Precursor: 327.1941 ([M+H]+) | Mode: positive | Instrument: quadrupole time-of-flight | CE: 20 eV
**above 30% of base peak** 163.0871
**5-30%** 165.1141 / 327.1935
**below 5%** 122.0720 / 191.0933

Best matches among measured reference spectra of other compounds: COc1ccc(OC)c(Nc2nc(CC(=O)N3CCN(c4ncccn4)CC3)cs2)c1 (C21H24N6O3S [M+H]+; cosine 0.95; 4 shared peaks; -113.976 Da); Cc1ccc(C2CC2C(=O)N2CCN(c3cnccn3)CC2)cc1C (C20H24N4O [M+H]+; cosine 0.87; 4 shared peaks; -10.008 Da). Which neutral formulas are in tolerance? C13H30N2O5S (-2.2 ppm), C17H22N6O (+4.0 ppm), C21H26O3 (-4.2 ppm); 31 CHNOPSFCl formulas within 10 ppm. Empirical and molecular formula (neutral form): C17H22N6O. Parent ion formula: C17H23N6O+. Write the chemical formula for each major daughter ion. 191.0933 C9H11N4O+, 165.1141 C8H13N4+, 163.0871 C9H11N2O+. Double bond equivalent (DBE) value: 10. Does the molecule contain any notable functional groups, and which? urea, pyridine, piperazine, pyrimidine. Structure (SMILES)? O=C(Nc1c(C)cc(C)nc1C)N1CCN(c2ncccn2)CC1. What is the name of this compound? 4-(pyrimidin-2-yl)-N-(2,4,6-trimethylpyridin-3-yl)piperazine-1-carboxamide.
